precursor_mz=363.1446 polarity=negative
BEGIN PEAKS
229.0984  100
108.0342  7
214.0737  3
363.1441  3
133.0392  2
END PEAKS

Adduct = [M-H]-
Neutral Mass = 364.1535
Formula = C20H20N4O3
Smiles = COc1cc(C)ccc1Oc1ccc(NC(=O)NCc2cccnc2)cn1
Instrument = Bruker timsTOF Pro 2
Collision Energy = 20 eV
Ccs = 200.7
